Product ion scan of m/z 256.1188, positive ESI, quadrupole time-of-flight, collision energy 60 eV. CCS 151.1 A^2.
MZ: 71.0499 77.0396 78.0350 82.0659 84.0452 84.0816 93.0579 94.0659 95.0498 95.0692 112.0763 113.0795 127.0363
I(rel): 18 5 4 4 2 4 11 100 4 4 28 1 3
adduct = [M+H]+
formula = C12H17NO5
smiles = O=C(O)C1CC2OCCC2N1C(=O)C1CCCO1
